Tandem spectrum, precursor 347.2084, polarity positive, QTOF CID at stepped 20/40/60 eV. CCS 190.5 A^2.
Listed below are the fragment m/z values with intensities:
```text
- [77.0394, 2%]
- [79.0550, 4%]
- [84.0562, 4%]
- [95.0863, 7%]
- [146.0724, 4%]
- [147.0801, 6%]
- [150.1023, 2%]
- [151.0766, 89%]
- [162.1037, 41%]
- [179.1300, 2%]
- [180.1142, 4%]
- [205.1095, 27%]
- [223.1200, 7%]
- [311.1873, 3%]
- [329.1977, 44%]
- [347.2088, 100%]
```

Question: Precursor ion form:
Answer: [M+H]+
Question: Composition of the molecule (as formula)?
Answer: C18H26N4O3
Question: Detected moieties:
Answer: amide, alcohol, furan
Question: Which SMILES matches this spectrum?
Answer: CCc1cc(C(=O)NCC2CC(c3nncn3C)CC2O)oc1CC
